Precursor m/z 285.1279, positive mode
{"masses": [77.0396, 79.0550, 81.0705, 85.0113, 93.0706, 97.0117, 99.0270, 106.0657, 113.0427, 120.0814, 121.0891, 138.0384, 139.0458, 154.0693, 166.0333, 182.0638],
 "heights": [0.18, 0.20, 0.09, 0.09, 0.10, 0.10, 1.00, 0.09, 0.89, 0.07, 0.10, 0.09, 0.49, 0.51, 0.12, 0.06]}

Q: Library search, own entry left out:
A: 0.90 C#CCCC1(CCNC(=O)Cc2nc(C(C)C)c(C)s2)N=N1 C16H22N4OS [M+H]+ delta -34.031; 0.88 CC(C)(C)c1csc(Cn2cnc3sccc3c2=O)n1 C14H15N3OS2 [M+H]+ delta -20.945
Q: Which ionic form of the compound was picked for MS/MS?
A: [M+H]+
Q: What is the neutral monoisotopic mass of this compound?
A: 284.1195
Q: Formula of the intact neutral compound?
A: C13H20N2O3S
Q: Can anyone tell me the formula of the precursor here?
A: C13H21N2O3S+
Q: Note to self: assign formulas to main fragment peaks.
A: 182.0638 C9H12NOS+; 166.0333 C8H8NOS+; 154.0693 C8H12NS+; 139.0458 C7H9NS+; 138.0384 C7H8NS+; 97.0117 C5H5S+
Q: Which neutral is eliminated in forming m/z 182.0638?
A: C4H9NO2
Q: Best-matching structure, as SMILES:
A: c1(CC(=O)NCC(=O)OCC)nc(C(C)C)c(C)s1
Q: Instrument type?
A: Bruker timsTOF Pro 2
Q: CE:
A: 60 eV
Q: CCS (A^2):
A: 168.8
